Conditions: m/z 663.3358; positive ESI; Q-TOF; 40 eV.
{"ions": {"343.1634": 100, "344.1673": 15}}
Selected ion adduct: [2M+Na]+
Candidate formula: C17H24N2O4
Identify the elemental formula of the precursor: C34H48N4NaO8+
Main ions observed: 343.1634 C17H24N2NaO4+
Ring/double-bond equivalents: 7
